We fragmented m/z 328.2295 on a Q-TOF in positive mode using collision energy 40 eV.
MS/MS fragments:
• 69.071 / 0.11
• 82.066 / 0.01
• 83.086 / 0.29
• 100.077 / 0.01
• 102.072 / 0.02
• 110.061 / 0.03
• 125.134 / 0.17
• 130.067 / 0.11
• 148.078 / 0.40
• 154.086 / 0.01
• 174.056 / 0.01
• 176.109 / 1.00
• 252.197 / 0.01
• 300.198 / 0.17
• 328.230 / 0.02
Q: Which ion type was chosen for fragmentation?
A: [M+H]+
Q: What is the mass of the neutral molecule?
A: 327.2210
Q: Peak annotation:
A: 300.198 C16H27FNO3+; 176.109 C8H15FNO2+; 148.078 C6H11FNO2+; 130.067 C6H9FNO+; 125.134 C9H17+; 83.086 C6H11+; 69.071 C5H9+
Q: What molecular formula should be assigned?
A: C18H30FNO3
Q: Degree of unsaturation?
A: 4
Q: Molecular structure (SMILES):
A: C1C(C)CC(C(=O)N2CCC(C(F)C(=O)OCC)C2)CC1(C)C
